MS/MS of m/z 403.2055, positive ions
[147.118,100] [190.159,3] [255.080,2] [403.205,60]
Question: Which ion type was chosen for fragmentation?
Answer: [M+H]+
Question: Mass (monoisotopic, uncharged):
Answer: 402.1977
Question: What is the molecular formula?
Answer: C22H30N2O3S
Question: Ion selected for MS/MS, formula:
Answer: C22H31N2O3S+
Question: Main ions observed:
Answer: 147.118 C11H15+
Question: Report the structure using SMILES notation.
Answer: Cc1ccc(S(C)(=O)=O)cc1NC(=O)CN(C)Cc1ccc(C(C)(C)C)cc1
Question: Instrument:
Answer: Bruker timsTOF Pro 2
Question: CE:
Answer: 20 eV
Question: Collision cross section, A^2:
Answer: 201.2
